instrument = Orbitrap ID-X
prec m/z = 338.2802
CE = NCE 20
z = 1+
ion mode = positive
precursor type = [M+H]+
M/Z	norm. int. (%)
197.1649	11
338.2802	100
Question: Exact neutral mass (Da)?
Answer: 337.2729
Question: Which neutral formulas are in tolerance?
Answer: C19H35N3O2 (0.0 ppm), C12H35N9S (-2.0 ppm), C16H36FN3O3 (-3.4 ppm); 5 CHNOPSFCl formulas within 5 ppm
Question: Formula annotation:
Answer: C19H35N3O2
Question: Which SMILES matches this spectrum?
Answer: CC1CCCC(NC(=O)CN2CCN(CCC3CCOC3)CC2)C1
